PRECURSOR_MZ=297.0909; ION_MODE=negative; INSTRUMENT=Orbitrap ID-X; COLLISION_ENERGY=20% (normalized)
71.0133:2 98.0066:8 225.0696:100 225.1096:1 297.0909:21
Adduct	[M-H]-
Candidate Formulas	C11H20F2N2OS2 (-1.1 ppm), C16H15ClN4 (-1.2 ppm), C13H18N2O4S (-1.9 ppm), C14H19FN2S2 (+2.7 ppm); 21 CHNOPSFCl formulas within 5 ppm
Formula	C13H18N2O4S
Fragments	225.0696 C10H13N2O2S-, 98.0066 C4H4NS-
Smiles	Cc1nscc1C(=O)N(CCC(=O)O)CC1CCCO1
